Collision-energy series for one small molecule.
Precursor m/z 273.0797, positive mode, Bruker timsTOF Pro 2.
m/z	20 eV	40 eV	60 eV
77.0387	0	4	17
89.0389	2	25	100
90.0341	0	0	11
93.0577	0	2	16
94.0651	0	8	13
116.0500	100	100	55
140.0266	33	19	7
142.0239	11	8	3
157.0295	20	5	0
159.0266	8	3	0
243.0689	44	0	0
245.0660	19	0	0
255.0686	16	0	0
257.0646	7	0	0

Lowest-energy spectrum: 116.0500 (C8H6N+) on top. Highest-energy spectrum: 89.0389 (C7H5+) on top.
Name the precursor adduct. [M+H]+
Note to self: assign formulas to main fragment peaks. 255.0686 C15H12ClN2+, 243.0689 C14H12ClN2+, 157.0295 C7H8ClNO+, 140.0266 C7H7ClN+, 116.0500 C8H6N+, 94.0651 C6H8N+, 93.0577 C6H7N+, 90.0341 C6H4N+
What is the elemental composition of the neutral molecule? C15H13ClN2O
Top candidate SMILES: N#Cc1cccc(CNc2cc(CO)ccc2Cl)c1
